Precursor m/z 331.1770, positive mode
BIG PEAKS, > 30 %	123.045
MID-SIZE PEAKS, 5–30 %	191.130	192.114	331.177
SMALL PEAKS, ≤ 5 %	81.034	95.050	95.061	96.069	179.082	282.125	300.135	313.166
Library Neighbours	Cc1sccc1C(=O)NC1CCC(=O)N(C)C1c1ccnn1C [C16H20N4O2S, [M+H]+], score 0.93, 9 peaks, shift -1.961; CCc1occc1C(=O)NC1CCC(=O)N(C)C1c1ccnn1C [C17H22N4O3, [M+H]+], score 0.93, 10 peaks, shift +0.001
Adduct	[M+H]+
Neutral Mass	330.1692
Formula	C17H22N4O3
Precursor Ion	C17H23N4O3+
Fragments	192.114 C10H14N3O+; 191.130 C10H15N4+; 123.045 C7H7O2+; 81.034 C5H5O+
Smiles	Cc1cc(C(=O)NC2CCC(=O)N(C)C2c2ccnn2C)c(C)o1
Name	2,5-dimethyl-N-[(2R,3R)-1-methyl-2-(1-methyl-1H-pyrazol-5-yl)-6-oxopiperidin-3-yl]furan-3-carboxamide
Instrument	Bruker timsTOF Pro 2
Collision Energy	20/40/60 eV combined
Ccs	183.5
